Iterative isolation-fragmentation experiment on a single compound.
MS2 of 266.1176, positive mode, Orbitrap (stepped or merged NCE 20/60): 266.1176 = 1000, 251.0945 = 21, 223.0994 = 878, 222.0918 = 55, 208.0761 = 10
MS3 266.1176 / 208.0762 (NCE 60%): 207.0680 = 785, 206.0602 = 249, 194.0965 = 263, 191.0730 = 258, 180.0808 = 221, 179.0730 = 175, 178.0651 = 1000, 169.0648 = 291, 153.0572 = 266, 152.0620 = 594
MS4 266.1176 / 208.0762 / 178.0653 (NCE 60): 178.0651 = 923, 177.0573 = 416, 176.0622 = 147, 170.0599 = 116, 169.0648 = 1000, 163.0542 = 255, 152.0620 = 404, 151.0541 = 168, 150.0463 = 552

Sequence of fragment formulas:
C17H16NO2+, minus C3H6O gives C14H10NO+, minus CH2O gives C13H8N+
1. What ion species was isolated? [M+H]+
2. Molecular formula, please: C17H15NO2
3. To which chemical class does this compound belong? Phenylquinolines
4. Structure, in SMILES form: c1c(OC)ccc2c(-c3ccc(O)c(C)c3)ccnc12
